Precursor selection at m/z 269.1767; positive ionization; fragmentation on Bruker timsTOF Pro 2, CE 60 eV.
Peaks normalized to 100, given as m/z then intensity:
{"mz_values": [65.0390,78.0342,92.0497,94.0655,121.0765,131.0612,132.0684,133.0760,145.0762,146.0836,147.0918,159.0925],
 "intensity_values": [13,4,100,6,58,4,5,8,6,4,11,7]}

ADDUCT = [M+H]+
FORMULA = C16H20N4
SMILES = Cc1ccc(N2CCC(Nc3ccccn3)CC2)nc1
